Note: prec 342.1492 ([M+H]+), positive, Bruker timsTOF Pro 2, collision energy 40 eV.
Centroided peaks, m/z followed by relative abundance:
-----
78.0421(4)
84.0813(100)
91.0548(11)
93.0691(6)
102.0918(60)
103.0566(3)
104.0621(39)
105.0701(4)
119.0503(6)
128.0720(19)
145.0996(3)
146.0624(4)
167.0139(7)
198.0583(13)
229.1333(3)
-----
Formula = C15H23N3O4S
Groups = alcohol; sulfonamide; urea; benzene ring; piperidine
Smiles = CNS(=O)(=O)Cc1ccc(CNC(=O)N2CCC(O)CC2)cc1
